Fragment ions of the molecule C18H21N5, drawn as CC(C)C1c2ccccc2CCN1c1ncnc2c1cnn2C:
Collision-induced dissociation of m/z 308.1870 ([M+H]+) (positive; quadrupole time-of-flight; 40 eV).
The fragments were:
115.055 : 138 "C9H7+" | 117.070 : 1000 "C9H9+" | 131.085 : 131 "C10H11+" | 150.078 : 152 "C6H8N5+"
162.078 : 223 "C7H8N5+" | 264.125 : 162 "C15H14N5+" | 265.132 : 168 "C15H15N5+" | 308.188 : 127 "C18H22N5+"
